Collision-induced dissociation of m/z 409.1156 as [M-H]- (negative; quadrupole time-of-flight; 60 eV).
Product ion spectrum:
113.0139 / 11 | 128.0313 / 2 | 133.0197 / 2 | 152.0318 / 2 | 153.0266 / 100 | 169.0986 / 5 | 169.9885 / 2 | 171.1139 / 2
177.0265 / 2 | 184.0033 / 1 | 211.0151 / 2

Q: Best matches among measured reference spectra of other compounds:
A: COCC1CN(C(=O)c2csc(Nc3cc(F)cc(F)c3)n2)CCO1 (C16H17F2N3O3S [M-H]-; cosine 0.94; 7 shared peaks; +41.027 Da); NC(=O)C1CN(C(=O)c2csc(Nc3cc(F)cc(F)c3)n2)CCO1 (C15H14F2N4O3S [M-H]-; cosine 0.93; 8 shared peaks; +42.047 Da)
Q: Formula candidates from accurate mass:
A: C18H20F2N4O3S (+1.1 ppm), C16H26O10S (-4.4 ppm), C11H23ClF3N6O3P (+4.6 ppm), C14H29Cl2FN2O4S (+4.8 ppm); 203 CHNOPSFCl formulas within 10 ppm
Q: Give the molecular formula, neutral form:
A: C18H20F2N4O3S
Q: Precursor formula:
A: C18H19F2N4O3S-
Q: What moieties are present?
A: amide, alcohol, aniline nitrogen, benzene ring, piperidine, thiazole, aryl fluoride
Q: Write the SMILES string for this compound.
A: O=C(NCCO)C1CCN(C(=O)c2csc(Nc3cc(F)cc(F)c3)n2)CC1
